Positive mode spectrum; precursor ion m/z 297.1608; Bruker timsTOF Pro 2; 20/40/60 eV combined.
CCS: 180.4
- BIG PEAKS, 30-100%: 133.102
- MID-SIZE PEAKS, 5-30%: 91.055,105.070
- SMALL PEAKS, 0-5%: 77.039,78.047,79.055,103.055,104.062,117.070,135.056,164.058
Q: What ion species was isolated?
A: [M+H]+
Q: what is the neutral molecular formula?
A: C18H20N2O2
Q: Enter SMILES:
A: c1cc(NCc2cccc(CCC)c2)cc2c1NC(=O)CO2
